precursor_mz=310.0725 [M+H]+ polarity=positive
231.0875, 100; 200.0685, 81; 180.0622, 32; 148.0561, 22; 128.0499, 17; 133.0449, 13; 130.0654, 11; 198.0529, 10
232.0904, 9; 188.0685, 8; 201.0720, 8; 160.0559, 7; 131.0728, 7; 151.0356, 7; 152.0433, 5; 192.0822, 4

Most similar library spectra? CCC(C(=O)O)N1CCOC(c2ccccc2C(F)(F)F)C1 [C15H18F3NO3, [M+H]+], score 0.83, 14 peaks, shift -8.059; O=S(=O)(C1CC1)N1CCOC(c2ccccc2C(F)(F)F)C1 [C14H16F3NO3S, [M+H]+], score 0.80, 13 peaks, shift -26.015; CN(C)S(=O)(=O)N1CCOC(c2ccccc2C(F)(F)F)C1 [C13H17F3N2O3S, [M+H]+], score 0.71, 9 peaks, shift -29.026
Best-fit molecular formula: C12H14F3NO3S
Assign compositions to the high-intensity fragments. 231.0875 C11H12F3NO+; 200.0685 C10H9F3N+; 198.0529 C10H7F3N+; 188.0685 C9H9F3N+; 180.0622 C10H8F2N+; 133.0449 C9H6F+; 131.0728 C9H9N+; 130.0654 C9H8N+
Please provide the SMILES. CS(=O)(=O)N1CCOC(c2ccccc2C(F)(F)F)C1
MS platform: Bruker timsTOF Pro 2
Collision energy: stepped 20/40/60 eV
